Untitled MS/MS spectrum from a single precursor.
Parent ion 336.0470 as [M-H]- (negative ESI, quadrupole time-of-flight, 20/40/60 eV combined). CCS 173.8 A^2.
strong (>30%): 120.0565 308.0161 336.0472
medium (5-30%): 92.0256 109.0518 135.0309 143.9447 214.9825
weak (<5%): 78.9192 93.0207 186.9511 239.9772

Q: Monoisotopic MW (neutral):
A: 337.0538
Q: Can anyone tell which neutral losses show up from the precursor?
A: C2H4 (ethylene) to 308.0161
Q: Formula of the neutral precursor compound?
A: C13H16BrN5O
Q: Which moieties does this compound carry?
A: amide, aryl bromide
Q: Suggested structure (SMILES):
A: CCn1cc(Br)cc1C(=O)NC1(c2nnc[nH]2)CCC1
